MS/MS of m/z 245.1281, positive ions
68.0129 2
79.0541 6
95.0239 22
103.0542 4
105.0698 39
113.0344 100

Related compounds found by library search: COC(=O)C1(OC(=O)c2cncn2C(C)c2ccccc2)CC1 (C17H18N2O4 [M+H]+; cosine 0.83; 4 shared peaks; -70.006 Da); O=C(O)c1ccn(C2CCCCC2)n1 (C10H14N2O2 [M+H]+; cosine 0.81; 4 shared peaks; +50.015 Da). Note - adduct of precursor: [M+H]+. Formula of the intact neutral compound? C14H16N2O2. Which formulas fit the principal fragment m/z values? 113.0344 C4H5N2O2+; 105.0698 C8H9+; 95.0239 C4H3N2O+. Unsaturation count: 8. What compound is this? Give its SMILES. CCOC(=O)c1cncn1C(C)c1ccccc1. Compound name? Etomidate. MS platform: Orbitrap ID-X. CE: 60% (normalized).
